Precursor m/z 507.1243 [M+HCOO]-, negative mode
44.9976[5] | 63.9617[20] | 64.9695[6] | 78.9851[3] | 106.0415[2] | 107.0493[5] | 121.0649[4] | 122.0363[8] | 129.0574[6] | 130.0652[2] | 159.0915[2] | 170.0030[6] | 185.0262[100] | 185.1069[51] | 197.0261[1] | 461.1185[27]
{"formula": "C22H26N2O5S2", "fragments": "461.1185 C22H25N2O5S2-, 185.1069 C12H13N2-, 185.0262 C8H9O3S-, 170.0030 C7H6O3S-, 129.0574 C9H7N-, 107.0493 C7H7O-, 64.9695 HO2S-, 63.9617 O2S-", "groups": "sulfone, methoxy, secondary amine, benzene ring, indole", "smiles": "C1C(S(=O)(=O)c2ccc(OC)c(C)c2)C(NCCc2c[nH]c3ccccc23)CS1(=O)=O", "instrument": "Orbitrap ID-X", "collision_energy": "NCE 15/20/60 merged"}
